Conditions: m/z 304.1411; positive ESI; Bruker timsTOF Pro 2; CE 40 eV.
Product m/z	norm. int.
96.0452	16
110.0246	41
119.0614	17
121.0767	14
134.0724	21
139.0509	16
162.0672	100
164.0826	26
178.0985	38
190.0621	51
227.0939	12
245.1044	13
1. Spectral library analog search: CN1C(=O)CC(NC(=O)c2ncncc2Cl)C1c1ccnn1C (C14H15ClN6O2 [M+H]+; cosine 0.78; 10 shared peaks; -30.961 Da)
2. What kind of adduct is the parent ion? [M+H]+
3. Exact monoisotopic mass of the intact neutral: 303.1331
4. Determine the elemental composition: C14H17N5O3
5. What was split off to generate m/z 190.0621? C5H10N2O
6. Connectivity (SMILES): Cc1cc(C(=O)NC2CC(=O)N(C)C2c2ccnn2C)no1
